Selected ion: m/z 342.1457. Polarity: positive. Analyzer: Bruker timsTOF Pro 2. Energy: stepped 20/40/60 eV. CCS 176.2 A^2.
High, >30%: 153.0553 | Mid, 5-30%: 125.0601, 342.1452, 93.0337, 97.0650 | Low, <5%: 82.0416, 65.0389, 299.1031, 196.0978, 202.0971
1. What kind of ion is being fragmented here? [M+H]+
2. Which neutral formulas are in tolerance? C18H19N3O4 (+2.5 ppm), C10H21ClF5N5 (-6.3 ppm), C17H22F2NO2P (+8.2 ppm); 55 CHNOPSFCl formulas within 10 ppm
3. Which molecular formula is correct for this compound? C18H19N3O4
4. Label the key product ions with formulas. 153.0553 C8H9O3+, 125.0601 C7H9O2+, 93.0337 C6H5O+
5. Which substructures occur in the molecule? ester; methoxy; tertiary amine; benzene ring; furan; pyrimidine
6. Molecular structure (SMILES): COC(=O)c1oc(CN(C)Cc2nc3ccccc3c(=O)[nH]2)cc1C
